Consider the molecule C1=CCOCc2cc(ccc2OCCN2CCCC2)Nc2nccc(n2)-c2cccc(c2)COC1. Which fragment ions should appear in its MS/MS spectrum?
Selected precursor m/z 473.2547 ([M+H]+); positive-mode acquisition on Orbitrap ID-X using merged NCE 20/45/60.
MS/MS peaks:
strong (>30%): 97.0883 96.0805 82.0648 69.0570 98.0961 84.0804 473.2544
medium (5-30%): 316.1450
